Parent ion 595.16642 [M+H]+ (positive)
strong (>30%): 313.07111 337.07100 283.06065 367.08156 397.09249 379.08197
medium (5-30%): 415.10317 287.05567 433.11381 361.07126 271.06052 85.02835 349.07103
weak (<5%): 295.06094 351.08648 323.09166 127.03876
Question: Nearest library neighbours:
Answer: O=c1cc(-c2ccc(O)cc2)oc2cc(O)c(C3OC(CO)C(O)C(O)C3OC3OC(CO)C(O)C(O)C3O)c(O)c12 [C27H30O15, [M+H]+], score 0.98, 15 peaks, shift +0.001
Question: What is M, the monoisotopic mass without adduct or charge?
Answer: 594.1585
Question: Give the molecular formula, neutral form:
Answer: C27H30O15
Question: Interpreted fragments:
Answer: 415.10317 C21H19O9+, 397.09249 C21H17O8+, 379.08197 C21H15O7+, 367.08156 C20H15O7+, 337.07100 C19H13O6+, 313.07111 C17H13O6+, 287.05567 C15H11O6+, 283.06065 C16H11O5+
Question: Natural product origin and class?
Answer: Shikimates and Phenylpropanoids / Flavonoids
Question: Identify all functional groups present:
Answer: phenol, alcohol, glycoside, benzene ring
Question: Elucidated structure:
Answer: O=c1cc(-c2ccc(O)cc2)oc2c(C3OC(CO)C(O)C(O)C3OC3OC(CO)C(O)C(O)C3O)c(O)cc(O)c12
Question: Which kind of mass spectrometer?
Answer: Orbitrap ID-X
Question: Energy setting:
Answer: NCE 30
